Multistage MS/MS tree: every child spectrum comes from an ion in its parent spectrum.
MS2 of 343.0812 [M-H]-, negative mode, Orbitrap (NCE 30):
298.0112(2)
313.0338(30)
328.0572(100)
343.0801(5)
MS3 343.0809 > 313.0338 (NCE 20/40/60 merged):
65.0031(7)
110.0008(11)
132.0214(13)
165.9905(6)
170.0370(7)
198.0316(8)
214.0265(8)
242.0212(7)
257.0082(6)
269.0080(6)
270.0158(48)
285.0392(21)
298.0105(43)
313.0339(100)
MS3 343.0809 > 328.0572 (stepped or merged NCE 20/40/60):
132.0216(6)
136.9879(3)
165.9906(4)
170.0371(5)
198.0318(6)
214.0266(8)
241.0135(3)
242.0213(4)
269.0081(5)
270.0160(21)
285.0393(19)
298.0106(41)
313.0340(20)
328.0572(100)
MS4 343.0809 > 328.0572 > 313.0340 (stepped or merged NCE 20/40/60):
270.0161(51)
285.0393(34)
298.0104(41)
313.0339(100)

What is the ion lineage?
C18H15O7- -(C2H6)-> C16H9O7-
C18H15O7- -(CH3)-> C17H12O7- -(CH3)-> C16H9O7-
What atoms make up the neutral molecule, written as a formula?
C18H16O7
Class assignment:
O-methylated flavonoids
Biosynthesis-based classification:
Shikimates and Phenylpropanoids / Flavonoids / Flavones
Deduced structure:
COc1ccc(-c2cc(=O)c3c(O)c(OC)c(OC)cc3o2)cc1O
Compound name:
Eupatorin
